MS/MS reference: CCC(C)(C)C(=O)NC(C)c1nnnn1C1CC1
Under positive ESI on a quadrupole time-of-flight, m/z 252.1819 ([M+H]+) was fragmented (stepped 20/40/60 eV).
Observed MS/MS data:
71.0863:16 111.0672:38 142.1237:3 154.1096:100 252.1829:22
